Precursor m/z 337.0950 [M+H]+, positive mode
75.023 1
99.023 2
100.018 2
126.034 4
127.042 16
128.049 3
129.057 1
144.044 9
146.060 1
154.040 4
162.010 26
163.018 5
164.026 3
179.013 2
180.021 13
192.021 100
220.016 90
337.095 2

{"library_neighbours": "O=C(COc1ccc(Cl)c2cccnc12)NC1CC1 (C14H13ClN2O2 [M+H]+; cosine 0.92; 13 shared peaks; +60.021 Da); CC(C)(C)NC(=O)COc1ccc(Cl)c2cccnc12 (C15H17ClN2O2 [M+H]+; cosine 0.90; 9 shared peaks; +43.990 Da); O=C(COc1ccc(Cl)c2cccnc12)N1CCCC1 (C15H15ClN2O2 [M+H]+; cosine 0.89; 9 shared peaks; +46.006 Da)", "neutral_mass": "336.0877", "formula": "C16H17ClN2O4", "groups": "carboxylic acid; amide; benzene ring; pyridine; aryl chloride", "smiles": "O=C(O)CCCCNC(=O)COc1ccc(Cl)c2cccnc12", "instrument": "Orbitrap ID-X, MSn scans merged into one pseudo-MS2", "collision_energy": "stepped or merged NCE 15/20/40/60"}
